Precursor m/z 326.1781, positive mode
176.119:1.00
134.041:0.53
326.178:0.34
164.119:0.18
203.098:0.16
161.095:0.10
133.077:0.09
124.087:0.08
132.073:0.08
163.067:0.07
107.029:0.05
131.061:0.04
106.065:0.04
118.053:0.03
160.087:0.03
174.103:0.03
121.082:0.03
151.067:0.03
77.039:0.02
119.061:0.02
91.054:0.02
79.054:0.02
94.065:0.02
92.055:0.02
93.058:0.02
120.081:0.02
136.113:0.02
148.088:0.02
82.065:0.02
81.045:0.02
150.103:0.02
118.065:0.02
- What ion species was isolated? [M+H]+
- Molecular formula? C18H20FN5
- Which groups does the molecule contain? tertiary amine, nitrile, benzene ring, pyrrolidine, aryl fluoride
- 2D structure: CN(C)c1ccc(C2CCCN2Cc2cc(F)ccc2C#N)nn1
- Instrument: Bruker timsTOF Pro 2
- Which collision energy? stepped 20/40/60 eV
- CCS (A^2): 174.7
